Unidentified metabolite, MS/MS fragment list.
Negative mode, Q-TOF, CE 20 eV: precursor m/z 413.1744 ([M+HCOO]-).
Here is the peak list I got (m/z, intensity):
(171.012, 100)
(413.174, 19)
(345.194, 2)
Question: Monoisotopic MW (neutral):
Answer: 368.1770
Question: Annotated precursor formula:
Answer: C19H29N2O6S-
Question: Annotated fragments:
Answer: 171.012 C7H7O3S-
Question: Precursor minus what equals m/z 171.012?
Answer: C12H22N2O3
Question: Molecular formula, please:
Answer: C18H28N2O4S
Question: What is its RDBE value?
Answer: 6
Question: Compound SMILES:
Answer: CC1CCCN(C(=O)CCCOc2ccc(S(C)(=O)=O)cc2)C1CN
